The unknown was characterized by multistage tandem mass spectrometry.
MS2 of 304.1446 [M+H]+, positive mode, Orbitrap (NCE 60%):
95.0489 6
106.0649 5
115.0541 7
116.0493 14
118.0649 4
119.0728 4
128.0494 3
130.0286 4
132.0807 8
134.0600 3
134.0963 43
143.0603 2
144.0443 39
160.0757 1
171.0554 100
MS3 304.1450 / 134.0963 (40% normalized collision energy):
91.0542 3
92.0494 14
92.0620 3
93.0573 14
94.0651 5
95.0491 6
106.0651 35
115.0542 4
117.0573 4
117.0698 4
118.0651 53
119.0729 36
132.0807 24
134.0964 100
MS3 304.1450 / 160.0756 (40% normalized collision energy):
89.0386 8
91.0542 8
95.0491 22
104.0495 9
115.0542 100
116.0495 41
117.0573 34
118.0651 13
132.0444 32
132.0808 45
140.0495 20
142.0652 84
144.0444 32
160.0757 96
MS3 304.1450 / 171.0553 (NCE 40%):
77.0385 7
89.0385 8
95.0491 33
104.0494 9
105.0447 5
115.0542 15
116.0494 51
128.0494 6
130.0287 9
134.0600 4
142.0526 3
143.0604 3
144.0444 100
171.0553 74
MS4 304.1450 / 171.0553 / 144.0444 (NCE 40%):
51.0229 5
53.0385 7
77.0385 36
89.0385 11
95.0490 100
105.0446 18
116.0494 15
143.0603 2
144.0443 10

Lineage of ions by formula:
C19H18N3O+, minus C10H6N2O gives C9H12N+
C19H18N3O+, minus C9H8N2 gives C10H10NO+
C19H18N3O+, minus C9H11N gives C10H7N2O+, minus CHN gives C9H6NO+
Which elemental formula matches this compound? C19H17N3O
In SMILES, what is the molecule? CC1CN(C(=O)c2cn[nH]c2-c2ccccc2)c2ccccc21
